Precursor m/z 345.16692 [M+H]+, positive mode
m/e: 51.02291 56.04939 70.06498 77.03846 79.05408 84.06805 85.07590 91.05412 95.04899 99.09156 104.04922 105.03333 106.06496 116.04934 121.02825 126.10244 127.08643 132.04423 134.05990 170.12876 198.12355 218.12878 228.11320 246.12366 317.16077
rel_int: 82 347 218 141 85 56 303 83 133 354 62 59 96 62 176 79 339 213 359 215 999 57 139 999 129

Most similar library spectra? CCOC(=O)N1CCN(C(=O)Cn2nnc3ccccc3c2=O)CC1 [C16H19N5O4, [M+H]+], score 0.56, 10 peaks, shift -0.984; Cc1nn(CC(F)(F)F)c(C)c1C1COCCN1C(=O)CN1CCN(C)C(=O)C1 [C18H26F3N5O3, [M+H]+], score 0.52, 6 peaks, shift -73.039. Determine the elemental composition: C16H20N6O3. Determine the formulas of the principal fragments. 198.12355 C9H16N3O2+; 99.09156 C5H11N2+; 56.04939 C3H6N+. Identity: N-ethyl-4-[2-(4-oxo-3,4-dihydro-1,2,3-benzotriazin-3-yl)acetyl]piperazine-1-carboxamide. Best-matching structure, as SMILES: CCNC(=O)N1CCN(C(=O)Cn2nnc3ccccc3c2=O)CC1. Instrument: Orbitrap ID-X, MSn scans merged into one pseudo-MS2. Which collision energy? NCE 15/20/40/60 merged.
